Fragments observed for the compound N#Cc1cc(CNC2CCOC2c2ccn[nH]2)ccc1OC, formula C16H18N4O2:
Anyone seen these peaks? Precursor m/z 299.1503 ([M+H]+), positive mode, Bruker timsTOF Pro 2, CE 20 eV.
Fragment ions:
{"msms": [[136.0879, 3], [137.0717, 5], [146.0609, 100], [255.1250, 11], [281.1403, 5], [299.1509, 6]]}
CCS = 173.4
